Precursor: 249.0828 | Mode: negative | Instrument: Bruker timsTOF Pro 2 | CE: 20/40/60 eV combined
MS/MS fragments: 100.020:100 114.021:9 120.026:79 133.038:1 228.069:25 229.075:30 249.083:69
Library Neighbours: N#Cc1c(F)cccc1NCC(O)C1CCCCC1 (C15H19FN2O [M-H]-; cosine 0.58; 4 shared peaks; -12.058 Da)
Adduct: [M-H-H2O]-
Formula: C16H13FN2O
Fragments: 120.026 C7H3FN-, 114.021 C7H2N2-, 100.020 C7H2N-
Smiles: N#Cc1ccc(NC2c3ccccc3CC2O)c(F)c1
